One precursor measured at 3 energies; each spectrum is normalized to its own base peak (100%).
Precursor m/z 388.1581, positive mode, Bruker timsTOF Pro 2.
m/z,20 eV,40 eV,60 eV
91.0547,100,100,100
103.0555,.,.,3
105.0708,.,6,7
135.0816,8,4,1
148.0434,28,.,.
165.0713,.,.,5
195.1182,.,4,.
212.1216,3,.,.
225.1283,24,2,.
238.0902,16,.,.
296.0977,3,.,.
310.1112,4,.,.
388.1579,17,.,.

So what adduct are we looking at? [M+H]+
Identify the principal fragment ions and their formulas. 238.0902 C12H16NO2S+, 148.0434 C5H10NO2S+, 91.0547 C7H7+
Identify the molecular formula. C21H25NO4S
Proposed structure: Cc1cccc(C)c1OCC(=O)N(Cc1ccccc1)C1CCS(=O)(=O)C1
